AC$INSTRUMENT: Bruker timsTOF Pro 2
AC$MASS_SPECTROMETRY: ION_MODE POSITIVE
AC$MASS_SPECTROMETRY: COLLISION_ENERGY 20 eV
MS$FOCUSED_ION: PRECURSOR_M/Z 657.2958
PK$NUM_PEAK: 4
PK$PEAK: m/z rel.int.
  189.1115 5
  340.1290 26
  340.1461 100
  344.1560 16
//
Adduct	[2M+Na]+
Formula	C17H20FN3O2
